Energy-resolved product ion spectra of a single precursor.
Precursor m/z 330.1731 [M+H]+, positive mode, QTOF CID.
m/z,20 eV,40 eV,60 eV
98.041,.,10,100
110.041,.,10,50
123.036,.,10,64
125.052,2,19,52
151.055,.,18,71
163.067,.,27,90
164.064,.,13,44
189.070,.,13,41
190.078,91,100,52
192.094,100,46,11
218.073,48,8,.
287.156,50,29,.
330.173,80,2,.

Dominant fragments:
189.070 C12H10FO+; 110.041 C6H5FN+
Neutral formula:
C17H20FN5O
Annotation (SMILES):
CC(CC(=O)Nc1cc(-n2nnnc2C2CC2)ccc1F)C1CC1
